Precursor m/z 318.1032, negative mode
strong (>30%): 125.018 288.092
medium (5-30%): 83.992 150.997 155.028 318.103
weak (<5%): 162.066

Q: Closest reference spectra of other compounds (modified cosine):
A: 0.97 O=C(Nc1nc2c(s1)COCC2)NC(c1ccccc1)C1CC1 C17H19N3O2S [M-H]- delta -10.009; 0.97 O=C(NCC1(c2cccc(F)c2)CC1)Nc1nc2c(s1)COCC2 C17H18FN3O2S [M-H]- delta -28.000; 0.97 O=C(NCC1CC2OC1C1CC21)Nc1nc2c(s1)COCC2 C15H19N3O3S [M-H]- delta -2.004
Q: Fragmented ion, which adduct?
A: [M-H]-
Q: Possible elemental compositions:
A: C14H17N5O2S (+0.6 ppm), C9H20F3N5S2 (-2.3 ppm), C10H17N5O7 (-7.3 ppm); 52 CHNOPSFCl formulas within 10 ppm
Q: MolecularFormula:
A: C14H17N5O2S
Q: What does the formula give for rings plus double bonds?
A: 9
Q: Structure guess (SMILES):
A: O=C(Nc1nc2c(s1)COCC2)NC1CCc2[nH]ncc2C1
Q: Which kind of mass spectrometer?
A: Bruker timsTOF Pro 2
Q: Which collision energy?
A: 20/40/60 eV combined
Q: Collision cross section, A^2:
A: 184.2
